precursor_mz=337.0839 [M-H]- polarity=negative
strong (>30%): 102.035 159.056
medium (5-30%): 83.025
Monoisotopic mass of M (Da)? 338.0903
Molecular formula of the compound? C18H14N2O5
Fragmentation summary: 159.056 C9H7N2O-, 83.025 C3H3N2O-
What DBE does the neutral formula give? 13
Structure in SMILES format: c1(-c2ccc(C(=O)OCc3ccc(C(=O)O)cc3)cc2)nnc(C)o1
Instrument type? Bruker timsTOF Pro 2
Which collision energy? 60 eV
Collision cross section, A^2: 199.3
